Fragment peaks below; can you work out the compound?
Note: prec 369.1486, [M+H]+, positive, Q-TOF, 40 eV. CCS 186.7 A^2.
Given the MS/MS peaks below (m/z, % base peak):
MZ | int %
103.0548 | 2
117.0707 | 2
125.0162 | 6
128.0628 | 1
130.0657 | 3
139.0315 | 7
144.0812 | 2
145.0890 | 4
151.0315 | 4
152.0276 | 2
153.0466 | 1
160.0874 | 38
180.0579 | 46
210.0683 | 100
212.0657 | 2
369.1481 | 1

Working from [M+H]+: M = 369.1486 - 1.0073 = 368.1413 Da.
Tolerance 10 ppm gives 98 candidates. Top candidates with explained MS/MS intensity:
C15H18F2N6O3 +1.3 ppm, 100%
C18H20N6OS -1.6 ppm, 100%
C20H21ClN4O +2.5 ppm, 99%
In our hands C20H21ClN4O and C15H18F2N6O3 covered the product ions equally; we went with C20H21ClN4O (+2.5 ppm, RDBE 12).
Which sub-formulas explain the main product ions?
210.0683 C11H13ClNO+, loss of C9H9N3
180.0579 C10H11ClN+, loss of C10H11N3O
160.0874 C9H10N3+, loss of C11H12ClNO
139.0315 C8H8Cl+, loss of C12H14N4O
125.0162 C7H6Cl+, loss of C13H16N4O; chlorobenzyl
Match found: C20H21ClN4O / Cn1c(CN2CCOC(c3cccc(Cl)c3)C2)nnc1-c1ccccc1
